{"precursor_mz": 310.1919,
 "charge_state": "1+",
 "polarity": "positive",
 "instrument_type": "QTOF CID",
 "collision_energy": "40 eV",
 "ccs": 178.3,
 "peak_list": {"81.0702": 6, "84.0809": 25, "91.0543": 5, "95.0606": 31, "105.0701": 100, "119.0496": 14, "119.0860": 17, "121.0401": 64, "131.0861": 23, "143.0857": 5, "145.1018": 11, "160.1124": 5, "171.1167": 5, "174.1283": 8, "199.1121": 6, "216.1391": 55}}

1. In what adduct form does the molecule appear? [M+H]+
2. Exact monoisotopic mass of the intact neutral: 309.1841
3. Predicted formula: C19H23N3O
4. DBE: 10
5. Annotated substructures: urea; benzene ring; pyridine; piperidine
6. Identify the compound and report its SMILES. Cc1ccc(C2C(C)CCCN2C(=O)Nc2ccncc2)cc1
